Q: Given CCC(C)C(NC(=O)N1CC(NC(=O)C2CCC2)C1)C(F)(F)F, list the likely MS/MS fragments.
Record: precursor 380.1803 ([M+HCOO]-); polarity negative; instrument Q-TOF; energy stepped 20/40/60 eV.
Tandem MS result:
{Mz=314.168, RelativeIntensity=1000 / Mz=334.175, RelativeIntensity=795 / Mz=153.103, RelativeIntensity=364 / Mz=294.162, RelativeIntensity=300 / Mz=124.076, RelativeIntensity=288 / Mz=134.078, RelativeIntensity=148 / Mz=82.065, RelativeIntensity=138 / Mz=274.157, RelativeIntensity=84 / Mz=98.060, RelativeIntensity=35 / Mz=106.046, RelativeIntensity=34 / Mz=97.066, RelativeIntensity=29 / Mz=96.045, RelativeIntensity=21}
CCS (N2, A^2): 196.4
